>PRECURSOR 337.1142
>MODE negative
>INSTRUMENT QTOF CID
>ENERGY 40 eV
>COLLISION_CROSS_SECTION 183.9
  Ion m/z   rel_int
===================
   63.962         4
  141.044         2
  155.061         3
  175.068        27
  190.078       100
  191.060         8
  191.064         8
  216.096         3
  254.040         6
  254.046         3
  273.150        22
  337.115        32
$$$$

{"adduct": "[M-H]-", "candidate_formulas": "C15H19FN4O2S (+0.6 ppm), C12H20F2N4O3S (-2.8 ppm), C17H22O5S (+7.9 ppm), C19H19N2O2P (+9.1 ppm); 69 CHNOPSFCl formulas within 10 ppm", "formula": "C15H19FN4O2S", "smiles": "Cc1cnn(-c2ccc(S(=O)(=O)NC3CCCNC3)cc2F)c1"}
